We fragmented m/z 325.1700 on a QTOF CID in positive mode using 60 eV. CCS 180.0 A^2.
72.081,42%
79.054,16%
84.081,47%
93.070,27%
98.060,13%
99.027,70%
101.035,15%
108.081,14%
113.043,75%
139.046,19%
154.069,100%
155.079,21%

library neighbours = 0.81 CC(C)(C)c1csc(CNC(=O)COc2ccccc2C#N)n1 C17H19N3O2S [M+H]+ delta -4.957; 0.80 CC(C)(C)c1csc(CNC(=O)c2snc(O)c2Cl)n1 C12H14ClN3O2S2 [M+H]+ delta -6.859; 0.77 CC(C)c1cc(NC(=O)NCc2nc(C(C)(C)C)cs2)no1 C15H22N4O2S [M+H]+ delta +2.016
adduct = [M+H]+
formula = C15H24N4O2S
groups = amide; urea; pyrrolidine; thiazole
smiles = CC(C)(C)c1csc(CNC(=O)NCC(=O)N2CCCC2)n1
